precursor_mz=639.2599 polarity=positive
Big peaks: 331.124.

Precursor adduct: [2M+Na]+. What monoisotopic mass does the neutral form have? 308.1348. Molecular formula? C13H19F3N2O3. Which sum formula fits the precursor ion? C26H38F6N4NaO6+. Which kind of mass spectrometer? Bruker timsTOF Pro 2. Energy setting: 40 eV. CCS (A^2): 233.4.
